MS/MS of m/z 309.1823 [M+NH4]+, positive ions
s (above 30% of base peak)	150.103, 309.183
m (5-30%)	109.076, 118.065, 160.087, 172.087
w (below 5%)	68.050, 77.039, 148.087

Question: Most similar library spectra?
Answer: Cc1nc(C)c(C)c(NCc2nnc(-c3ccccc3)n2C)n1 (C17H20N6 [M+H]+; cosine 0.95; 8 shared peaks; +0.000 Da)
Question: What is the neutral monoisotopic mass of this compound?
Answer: 291.1471
Question: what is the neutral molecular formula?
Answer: C16H21NO4
Question: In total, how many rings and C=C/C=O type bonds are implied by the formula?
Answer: 7
Question: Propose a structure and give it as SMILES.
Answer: CC(C)NC(=O)COc1ccc2c(c1)C(C)(C)CC(=O)O2
Question: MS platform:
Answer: Bruker timsTOF Pro 2
Question: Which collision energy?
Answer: 20/40/60 eV combined
Question: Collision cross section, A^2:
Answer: 185.0
